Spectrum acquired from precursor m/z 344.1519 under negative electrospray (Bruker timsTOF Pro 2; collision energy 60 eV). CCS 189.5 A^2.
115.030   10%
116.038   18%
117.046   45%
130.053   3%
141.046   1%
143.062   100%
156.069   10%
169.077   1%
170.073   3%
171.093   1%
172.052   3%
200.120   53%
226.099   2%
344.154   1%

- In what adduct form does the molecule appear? [M-H]-
- Best-fit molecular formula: C20H19N5O
- MS2 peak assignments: 200.120 C12H14N3-; 143.062 C9H7N2-; 117.046 C7H5N2-
- Structure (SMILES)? O=C(c1ccc2cc[nH]c2n1)N1CCC(c2c[nH]c3ncccc23)CC1
- Compound: 4-{1H-pyrrolo[2,3-b]pyridin-3-yl}-1-{1H-pyrrolo[2,3-b]pyridine-6-carbonyl}piperidine
